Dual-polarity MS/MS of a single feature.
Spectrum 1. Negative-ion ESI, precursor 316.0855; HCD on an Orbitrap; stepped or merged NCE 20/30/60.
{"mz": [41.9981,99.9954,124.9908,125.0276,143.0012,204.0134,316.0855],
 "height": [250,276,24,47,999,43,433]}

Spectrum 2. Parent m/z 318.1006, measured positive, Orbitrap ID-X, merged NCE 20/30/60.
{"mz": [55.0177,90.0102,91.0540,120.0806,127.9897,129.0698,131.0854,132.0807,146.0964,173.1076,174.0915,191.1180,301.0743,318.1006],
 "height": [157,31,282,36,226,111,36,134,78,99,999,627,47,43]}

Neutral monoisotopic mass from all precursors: 317.0928 from 316.0855 as [M-H]-; 317.0933 from 318.1006 as [M+H]+.
Question: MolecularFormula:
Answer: C16H16ClN3O2
Question: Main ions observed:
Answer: from the [M+H]+ precursor, 191.1180 C11H15N2O+, 174.0915 C11H12NO+, 127.9897 C5H3ClNO+, 91.0540 C7H7+, 55.0177 C3H3O+
Question: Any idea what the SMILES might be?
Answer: O=C1CCC(NC(=O)c2cc(Cl)c[nH]2)C(c2ccccc2)N1
Question: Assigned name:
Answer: rac-4-chloro-N-[(2R,3S)-6-oxo-2-phenylpiperidin-3-yl]-1H-pyrrole-2-carboxamide
